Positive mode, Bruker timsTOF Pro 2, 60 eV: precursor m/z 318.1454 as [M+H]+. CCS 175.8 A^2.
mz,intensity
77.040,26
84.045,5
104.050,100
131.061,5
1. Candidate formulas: C16H19N3O4 (+1.8 ppm), C9H16F5N7 (-1.9 ppm), C12H26F2NO2PS (-2.7 ppm); 41 CHNOPSFCl formulas within 10 ppm
2. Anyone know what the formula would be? C16H19N3O4
3. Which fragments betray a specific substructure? 77.040 = phenyl
4. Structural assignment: CC1CN(C(=O)Cn2nc(-c3ccccc3)oc2=O)C(C)CO1
